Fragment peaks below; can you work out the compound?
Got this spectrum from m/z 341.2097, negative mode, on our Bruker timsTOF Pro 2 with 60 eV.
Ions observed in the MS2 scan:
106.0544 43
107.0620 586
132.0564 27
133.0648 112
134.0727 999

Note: [M-H]- assumed; M = 341.2097 + 1.0073 = 342.2170 Da.
Elemental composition C18H26N6O (+0.5 ppm, RDBE 9), picked from 26 formulas within 10 ppm.
Fragment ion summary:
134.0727 C7H8N3-, loss of C11H17N3O
107.0620 C6H7N2-, loss of C12H18N4O
106.0544 C6H6N2-, loss of C12H19N4O
Fragment-to-structure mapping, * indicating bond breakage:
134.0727 *Nc1cnc(C2CC2)nc1
107.0620 *C(C)c1cn(*)nc1C
106.0544 *C(C)c1cn(*)nc1C
Hence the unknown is Cc1nn(C(C)(C)C)cc1C(C)NC(=O)Nc1cnc(C2CC2)nc1, corresponding to C18H26N6O.
